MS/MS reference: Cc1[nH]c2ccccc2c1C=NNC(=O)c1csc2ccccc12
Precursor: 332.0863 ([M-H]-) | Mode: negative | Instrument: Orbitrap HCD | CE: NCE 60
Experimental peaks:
strong (>30%): 41.998 155.061
medium (5-30%): 130.065 154.053 157.076
weak (<5%): 133.011
